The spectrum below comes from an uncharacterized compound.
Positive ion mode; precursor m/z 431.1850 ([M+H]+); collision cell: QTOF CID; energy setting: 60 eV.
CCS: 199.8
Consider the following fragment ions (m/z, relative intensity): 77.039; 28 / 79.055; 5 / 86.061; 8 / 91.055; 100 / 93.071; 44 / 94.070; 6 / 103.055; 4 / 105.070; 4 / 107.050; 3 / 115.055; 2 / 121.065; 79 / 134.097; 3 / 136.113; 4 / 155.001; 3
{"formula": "C22H27ClN4O3", "smiles": "CN(C)C(=O)COc1cccc(CNc2ncc(C(=O)N3CCCCC3)cc2Cl)c1"}
